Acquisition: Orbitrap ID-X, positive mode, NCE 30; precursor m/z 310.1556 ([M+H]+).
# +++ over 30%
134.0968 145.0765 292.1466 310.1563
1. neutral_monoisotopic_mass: 309.1477
2. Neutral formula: C18H19N3O2
3. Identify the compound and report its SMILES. C(=O)(Cn1c(CO)nc2ccccc21)N(CC)c1ccccc1
